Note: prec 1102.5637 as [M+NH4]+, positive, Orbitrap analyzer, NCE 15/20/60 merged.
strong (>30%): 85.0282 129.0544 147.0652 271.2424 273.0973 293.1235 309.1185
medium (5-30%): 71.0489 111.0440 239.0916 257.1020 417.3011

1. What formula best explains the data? C50H84O25
2. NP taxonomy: Terpenoids / Sesquiterpenoids
3. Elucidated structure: C1(C)OC(OCC2OC(OC3C(O)C(C)OC(OCC(C)=CCCC(C)=CCCC(C)=CCCC(C)(C=C)OC4OC(CO)C(O)C(O)C4OC4OC(CO)C(O)C(O)C4O)C3O)C(O)C(O)C2O)C(O)C(O)C1O
4. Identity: Capsianoside ii
5. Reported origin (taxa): Capsicum annuum
